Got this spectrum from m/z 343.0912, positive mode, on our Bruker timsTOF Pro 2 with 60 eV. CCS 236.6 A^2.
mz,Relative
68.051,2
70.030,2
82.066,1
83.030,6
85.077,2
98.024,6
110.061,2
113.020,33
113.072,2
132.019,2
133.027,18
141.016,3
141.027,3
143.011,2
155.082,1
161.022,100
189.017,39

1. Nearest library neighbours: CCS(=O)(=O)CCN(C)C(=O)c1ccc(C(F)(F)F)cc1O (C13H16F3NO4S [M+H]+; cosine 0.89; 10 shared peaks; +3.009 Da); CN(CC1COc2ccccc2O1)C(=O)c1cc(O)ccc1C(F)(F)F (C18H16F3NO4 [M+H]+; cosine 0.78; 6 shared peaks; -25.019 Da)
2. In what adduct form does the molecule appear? [M+H]+
3. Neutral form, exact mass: 342.0827
4. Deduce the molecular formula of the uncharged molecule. C15H13F3N2O4
5. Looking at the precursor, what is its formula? C15H14F3N2O4+
6. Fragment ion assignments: 189.017 C8H4F3O2+; 161.022 C7H4F3O+; 133.027 C6H4F3+
7. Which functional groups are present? amide; imide; phenol; benzene ring; trifluoromethyl
8. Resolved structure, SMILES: O=C1CC(N(C(=O)c2ccc(C(F)(F)F)cc2O)C2CC2)C(=O)N1
